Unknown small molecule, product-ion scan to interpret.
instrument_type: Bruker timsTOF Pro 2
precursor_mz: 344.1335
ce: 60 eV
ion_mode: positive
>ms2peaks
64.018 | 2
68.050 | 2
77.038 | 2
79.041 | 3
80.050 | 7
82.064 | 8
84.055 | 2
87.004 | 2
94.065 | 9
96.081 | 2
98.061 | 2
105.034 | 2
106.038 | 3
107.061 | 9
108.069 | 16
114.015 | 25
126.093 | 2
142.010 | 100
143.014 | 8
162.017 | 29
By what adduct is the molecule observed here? [M+H]+. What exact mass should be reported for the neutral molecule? 343.1256. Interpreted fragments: 162.017 C6H3F3NO+, 142.010 C6H2F2NO+, 114.015 C5H2F2N+, 82.064 C5H8N+, 80.050 C5H6N+. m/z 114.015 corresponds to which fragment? C5H2F2N+. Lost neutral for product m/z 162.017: C8H14N4O. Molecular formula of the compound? C14H16F3N5O2. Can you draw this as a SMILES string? COC1CN(C(=O)c2c[nH]c(C(F)(F)F)c2)CC1c1cn(C)nn1.
